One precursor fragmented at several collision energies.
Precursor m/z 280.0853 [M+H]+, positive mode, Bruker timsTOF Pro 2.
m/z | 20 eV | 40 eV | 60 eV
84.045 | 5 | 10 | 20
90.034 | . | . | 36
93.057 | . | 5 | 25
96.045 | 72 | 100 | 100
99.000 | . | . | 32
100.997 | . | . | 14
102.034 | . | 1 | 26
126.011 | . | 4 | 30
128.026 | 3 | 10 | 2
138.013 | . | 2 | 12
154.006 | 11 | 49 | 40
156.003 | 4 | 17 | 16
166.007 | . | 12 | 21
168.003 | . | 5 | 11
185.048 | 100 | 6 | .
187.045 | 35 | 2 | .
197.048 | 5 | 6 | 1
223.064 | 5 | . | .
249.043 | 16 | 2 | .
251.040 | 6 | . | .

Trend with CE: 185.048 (C8H10ClN2O+) dominant early, 96.045 (C5H6NO+) dominant late.
Fragments	249.043 C12H10ClN2O2+; 185.048 C8H10ClN2O+; 166.007 C8H5ClNO+; 154.006 C7H5ClNO+; 138.013 C7H5ClN+; 126.011 C6H5ClN+; 102.034 C7H4N+; 96.045 C5H6NO+
Formula	C13H14ClN3O2
Smiles	CNC(=O)c1ccc(NCc2ncc(C)o2)cc1Cl
